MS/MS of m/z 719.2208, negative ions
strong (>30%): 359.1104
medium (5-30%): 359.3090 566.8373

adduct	[2M-H]-
neutral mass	360.1144
formula	C18H20N2O4S
instrument	Bruker timsTOF Pro 2
collision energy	20 eV
ccs	247.2
